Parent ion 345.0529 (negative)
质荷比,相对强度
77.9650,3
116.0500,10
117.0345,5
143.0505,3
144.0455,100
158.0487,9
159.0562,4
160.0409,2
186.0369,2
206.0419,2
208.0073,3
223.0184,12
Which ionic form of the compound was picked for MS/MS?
[M-H]-
Monoisotopic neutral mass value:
346.0599
Formula:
C14H13F3N2O3S
Molecular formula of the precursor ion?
C14H12F3N2O3S-
Notes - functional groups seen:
sulfonamide; benzene ring; trifluoromethyl
Name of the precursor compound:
2-phenyl-N-[1-(2,2,2-trifluoroethyl)cyclopropyl]-1,3-oxazole-5-sulfonamide
Structure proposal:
c1nc(-c2ccccc2)oc1S(=O)(=O)NC1(CC(F)(F)F)CC1
Instrument:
Bruker timsTOF Pro 2
Energy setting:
40 eV
CCS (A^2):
181.8
